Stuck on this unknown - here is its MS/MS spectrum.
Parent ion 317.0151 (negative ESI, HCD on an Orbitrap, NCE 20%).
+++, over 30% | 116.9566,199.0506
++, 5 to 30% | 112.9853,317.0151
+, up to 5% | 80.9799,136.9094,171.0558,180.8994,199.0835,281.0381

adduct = [M-H]-
neutral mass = 318.0230
precursor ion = C15H10ClN2O2S-
fragments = 199.0506 C11H7N2O2-, 116.9566 C4H2ClS-
formula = C15H11ClN2O2S
rdbe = 11
groups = amide, pyridine, furan, thiophene, aryl chloride
smiles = O=C(NCc1ccnc(-c2ccco2)c1)c1ccc(Cl)s1
